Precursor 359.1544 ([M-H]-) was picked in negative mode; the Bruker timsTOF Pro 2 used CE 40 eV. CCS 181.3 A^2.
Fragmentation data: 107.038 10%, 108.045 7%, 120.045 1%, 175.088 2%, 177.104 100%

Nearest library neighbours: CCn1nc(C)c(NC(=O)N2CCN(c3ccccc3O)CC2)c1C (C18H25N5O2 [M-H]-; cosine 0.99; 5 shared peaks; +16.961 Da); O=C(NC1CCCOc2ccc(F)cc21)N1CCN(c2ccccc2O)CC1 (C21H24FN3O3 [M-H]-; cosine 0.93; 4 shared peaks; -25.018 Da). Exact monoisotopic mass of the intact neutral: 360.1620. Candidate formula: C18H24N4O2S. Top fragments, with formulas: 177.104 C10H13N2O-; 108.045 C6H6NO-. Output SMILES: CCc1cnc(CCNC(=O)N2CCN(c3ccccc3O)CC2)s1.
